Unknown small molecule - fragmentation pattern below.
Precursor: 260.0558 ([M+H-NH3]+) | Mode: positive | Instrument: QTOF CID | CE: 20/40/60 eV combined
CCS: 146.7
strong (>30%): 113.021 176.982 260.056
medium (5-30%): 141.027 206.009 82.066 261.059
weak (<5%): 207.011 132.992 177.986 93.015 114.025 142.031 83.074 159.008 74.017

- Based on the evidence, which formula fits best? C11H14F2N2O2S
- Any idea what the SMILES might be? NC1CCCN(S(=O)(=O)c2ccc(F)c(F)c2)C1
